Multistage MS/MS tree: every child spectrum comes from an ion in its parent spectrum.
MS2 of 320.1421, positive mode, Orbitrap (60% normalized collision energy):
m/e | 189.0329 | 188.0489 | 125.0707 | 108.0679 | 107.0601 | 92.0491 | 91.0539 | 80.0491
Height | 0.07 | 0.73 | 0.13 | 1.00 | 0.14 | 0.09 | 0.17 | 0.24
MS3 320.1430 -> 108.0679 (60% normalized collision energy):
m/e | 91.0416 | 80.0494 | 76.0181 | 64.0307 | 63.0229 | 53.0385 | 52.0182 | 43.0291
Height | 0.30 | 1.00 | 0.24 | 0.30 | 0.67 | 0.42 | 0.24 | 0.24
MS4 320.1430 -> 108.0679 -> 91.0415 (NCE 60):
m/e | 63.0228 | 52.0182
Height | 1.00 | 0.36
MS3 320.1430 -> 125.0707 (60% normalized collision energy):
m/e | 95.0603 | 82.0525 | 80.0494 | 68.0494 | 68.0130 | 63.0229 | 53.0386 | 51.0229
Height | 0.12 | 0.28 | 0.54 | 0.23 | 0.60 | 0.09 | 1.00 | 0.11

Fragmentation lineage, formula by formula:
C16H22N3O2S+ -(C10H14NO2S)-> C6H8N2+ -(H3N)-> C6H5N+
1. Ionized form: [M+H]+
2. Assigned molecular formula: C16H21N3O2S
3. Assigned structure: Cc1cc(S(=O)(=O)NC(C)CCc2ccccc2)cnc1N
